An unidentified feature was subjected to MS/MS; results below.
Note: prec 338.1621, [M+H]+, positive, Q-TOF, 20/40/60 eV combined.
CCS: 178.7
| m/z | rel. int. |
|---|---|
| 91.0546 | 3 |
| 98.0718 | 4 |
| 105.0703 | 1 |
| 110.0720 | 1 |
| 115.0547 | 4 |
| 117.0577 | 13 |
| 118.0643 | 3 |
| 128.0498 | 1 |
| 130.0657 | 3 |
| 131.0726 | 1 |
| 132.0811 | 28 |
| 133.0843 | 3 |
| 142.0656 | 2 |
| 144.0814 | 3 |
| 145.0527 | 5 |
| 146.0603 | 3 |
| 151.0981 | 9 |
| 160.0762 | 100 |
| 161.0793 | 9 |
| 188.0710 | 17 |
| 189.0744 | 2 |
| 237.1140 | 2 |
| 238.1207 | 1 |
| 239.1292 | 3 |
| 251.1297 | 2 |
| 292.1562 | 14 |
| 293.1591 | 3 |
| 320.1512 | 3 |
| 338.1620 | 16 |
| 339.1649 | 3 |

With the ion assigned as [M+H]+, the free molecule has mass 338.1621 - 1.0073 = 337.1548.
36 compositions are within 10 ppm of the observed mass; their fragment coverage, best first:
C18H19N5O2 +2.8 ppm, 90%
C9H21FN9O2P +2.5 ppm, 88%
C15H23N5O2S -7.2 ppm, 81%
Fragment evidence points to C18H19N5O2; deviation +2.8 ppm, 12 rings plus double bonds.
Candidate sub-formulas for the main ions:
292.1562 C17H18N5+, loss of CH2O2
188.0710 C11H10NO2+, loss of C7H10N4
160.0762 C10H10NO+, loss of C8H10N4O
151.0981 C7H11N4+, loss of C11H9NO2
145.0527 C7H5N4+, loss of C11H15NO2
132.0811 C9H10N+, loss of C9H10N4O2
117.0577 C8H7N+, loss of C10H13N4O2
115.0547 C9H7+, loss of C9H13N5O2
98.0718 C4H8N3+, loss of C14H12N2O2
Fragment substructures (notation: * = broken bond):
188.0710 *C(=O)C1CC(=O)N(C)c2ccccc21
160.0762 *C1CC(=O)N(C)c2ccccc21
151.0981 *Nc1cc(C)n(CCC#N)n1
98.0718 *Nc1cc(C)n(*)n1
In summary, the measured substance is Cc1cc(NC(=O)C2CC(=O)N(C)c3ccccc32)nn1CCC#N, of composition C18H19N5O2.
